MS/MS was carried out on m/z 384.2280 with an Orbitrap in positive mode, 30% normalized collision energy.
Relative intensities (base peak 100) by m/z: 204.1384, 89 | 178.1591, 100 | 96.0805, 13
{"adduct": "[M+H]+", "precursor_ion": "C22H30N3O3+", "fragments": "204.1384 C13H18NO+, 178.1591 C12H20N+, 96.0805 C6H10N+", "formula": "C22H29N3O3", "rdbe": "10", "groups": "amide, methoxy, benzene ring", "smiles": "COc1cc(NC(=O)c2cc(C)n(C3CCCCC3)c2C)ccc1NC(C)=O"}
